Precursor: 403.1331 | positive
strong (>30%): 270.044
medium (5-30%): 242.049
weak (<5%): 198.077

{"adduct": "[M+H]+", "candidate_formulas": "C16H25ClF2O7 (+0.3 ppm), C21H18N6OS (-1.1 ppm), C14H21F3N2O8 (+2.0 ppm), C15H23ClN6O3S (+4.3 ppm); 88 CHNOPSFCl formulas within 5 ppm", "formula": "C21H18N6OS", "fragments": "270.044 C12H8N5OS+; 242.049 C11H8N5S+", "smiles": "O=C(CSc1nnc2ccc(-c3cccnc3)nn12)N1CCCc2ccccc21", "instrument": "Orbitrap ID-X", "collision_energy": "30% (normalized)"}
